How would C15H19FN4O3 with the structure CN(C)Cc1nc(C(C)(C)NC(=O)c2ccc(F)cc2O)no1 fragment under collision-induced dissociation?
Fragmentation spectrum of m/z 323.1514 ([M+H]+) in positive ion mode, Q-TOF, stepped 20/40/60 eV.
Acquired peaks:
139.0193[100]
323.1536[56]
185.1414[22]
83.0297[21]
111.0233[14]
111.0271[6]
58.0650[6]
68.0494[4]
128.0760[4]
112.0784[3]
158.0533[3]
140.1054[3]
Collision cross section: 171.2
